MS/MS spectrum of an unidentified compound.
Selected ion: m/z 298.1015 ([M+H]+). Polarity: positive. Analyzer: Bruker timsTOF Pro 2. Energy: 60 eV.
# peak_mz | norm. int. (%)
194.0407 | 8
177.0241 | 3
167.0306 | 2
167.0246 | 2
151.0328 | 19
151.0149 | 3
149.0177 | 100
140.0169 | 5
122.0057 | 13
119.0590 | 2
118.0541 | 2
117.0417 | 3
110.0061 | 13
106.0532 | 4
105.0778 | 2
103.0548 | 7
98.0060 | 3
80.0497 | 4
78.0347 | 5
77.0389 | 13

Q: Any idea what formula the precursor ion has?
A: C16H16N3OS+
Q: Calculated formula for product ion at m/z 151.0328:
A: C7H7N2S+
Q: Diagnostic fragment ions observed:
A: 77.0389 = phenyl
Q: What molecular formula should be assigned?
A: C16H15N3OS
Q: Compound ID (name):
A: 3-methyl-N-[(1R)-1-phenylethyl]-[1,2]thiazolo[5,4-b]pyridine-5-carboxamide
Q: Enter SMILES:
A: Cc1nsc2ncc(C(=O)NC(C)c3ccccc3)cc12
